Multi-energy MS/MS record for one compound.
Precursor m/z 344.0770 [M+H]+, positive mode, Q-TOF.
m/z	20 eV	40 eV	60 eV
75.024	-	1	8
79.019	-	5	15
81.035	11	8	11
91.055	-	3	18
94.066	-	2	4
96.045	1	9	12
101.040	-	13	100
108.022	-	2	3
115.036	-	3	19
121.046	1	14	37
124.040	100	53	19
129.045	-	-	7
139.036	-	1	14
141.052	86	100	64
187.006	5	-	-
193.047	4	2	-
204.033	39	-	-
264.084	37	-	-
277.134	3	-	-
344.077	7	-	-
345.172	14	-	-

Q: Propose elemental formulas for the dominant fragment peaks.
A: 204.033 C7H10NO4S+; 141.052 C8H7F2+; 139.036 C8H5F2+; 115.036 C6H5F2+
Q: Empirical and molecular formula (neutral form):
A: C15H15F2NO4S
Q: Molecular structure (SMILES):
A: CC(NC(=O)c1ccc(CS(C)(=O)=O)o1)c1ccc(F)c(F)c1
